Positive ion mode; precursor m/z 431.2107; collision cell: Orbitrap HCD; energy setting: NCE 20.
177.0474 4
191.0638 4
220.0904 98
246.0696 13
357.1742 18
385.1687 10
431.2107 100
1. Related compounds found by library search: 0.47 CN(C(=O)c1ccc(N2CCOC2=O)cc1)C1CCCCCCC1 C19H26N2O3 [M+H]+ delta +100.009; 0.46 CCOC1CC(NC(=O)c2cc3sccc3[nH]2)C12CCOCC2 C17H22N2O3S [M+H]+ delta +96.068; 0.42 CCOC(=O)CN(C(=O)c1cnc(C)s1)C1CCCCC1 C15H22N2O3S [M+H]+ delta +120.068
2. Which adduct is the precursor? [M+H]+
3. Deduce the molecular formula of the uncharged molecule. C22H30N4O3S
4. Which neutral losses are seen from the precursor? C2H6O (ethanol) to 385.1687
5. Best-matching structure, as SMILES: c1ccsc1-c1cc2n(n1)CCCN(C(=O)NCC1CCC(C(=O)OCC)CC1)C2
